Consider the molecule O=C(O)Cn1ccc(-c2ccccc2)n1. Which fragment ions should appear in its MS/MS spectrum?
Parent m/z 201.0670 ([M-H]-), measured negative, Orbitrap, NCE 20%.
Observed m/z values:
79.0296 | 3% [C4H3N2-]; 143.0609 | 4% [C9H7N2-]; 155.0608 | 100% [C10H7N2-]; 157.0764 | 38% [C10H9N2-]; 173.0713 | 8% [C10H9N2O-]; 199.0505 | 5%; 201.0662 | 8% [C11H9N2O2-]
